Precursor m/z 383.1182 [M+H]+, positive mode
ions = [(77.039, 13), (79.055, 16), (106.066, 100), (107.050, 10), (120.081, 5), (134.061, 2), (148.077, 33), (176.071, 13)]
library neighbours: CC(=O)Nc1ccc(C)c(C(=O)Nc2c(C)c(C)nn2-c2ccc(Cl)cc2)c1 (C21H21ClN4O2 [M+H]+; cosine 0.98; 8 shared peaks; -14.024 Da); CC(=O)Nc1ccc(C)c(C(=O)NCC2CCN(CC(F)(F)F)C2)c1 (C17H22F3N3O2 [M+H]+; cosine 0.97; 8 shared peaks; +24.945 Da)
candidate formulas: C19H18N4O3S (+2.5 ppm), C12H18F3N6O3P (-5.5 ppm), C16H14N8O4 (-7.5 ppm); 152 CHNOPSFCl formulas within 10 ppm
formula: C19H18N4O3S
fragments: 176.071 C10H10NO2+, 148.077 C9H10NO+, 120.081 C8H10N+, 107.050 C7H7O+, 106.066 C7H8N+, 79.055 C6H7+, 77.039 C6H5+
diagnostic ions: 77.039 = phenyl
smiles: COc1ccc(-c2nsc(NC(=O)c3cc(NC(C)=O)ccc3C)n2)cc1
instrument: Bruker timsTOF Pro 2
collision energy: 60 eV
ccs: 195.0
